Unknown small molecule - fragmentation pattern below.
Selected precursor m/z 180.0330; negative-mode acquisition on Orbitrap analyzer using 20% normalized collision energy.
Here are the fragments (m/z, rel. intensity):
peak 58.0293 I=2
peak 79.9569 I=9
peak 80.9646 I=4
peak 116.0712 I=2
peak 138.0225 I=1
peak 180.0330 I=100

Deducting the [M-H]- adduct from the precursor gives 180.0330 + 1.0073 = 181.0403 Da.
4 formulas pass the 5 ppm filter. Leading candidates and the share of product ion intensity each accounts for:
C6H4FN5O +1.6 ppm, 7%
C8H8ClN3 -2.2 ppm, 0%
C5H11NO4S -3.3 ppm, 100%
C6H12FNS2 +4.2 ppm, 0%
Evidence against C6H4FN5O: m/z 79.9569 is matched only by O3S- from C5H11NO4S.
C5H11NO4S accounts for the largest share of fragment intensity and is selected (-3.3 ppm, RDBE 1).
My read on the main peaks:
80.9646 HO3S-, loss of C5H9NO
79.9569 O3S-, loss of C5H10NO; SO3 radical anion
Explained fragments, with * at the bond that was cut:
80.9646 *S(=O)(=O)O
79.9569 *S(=O)(=O)O
Structural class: Organic acids and derivatives > Organic sulfonic acids and derivatives > Organosulfonic acids and derivatives
Best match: Acamprosate (C5H11NO4S), SMILES CC(=O)NCCCS(=O)(=O)O
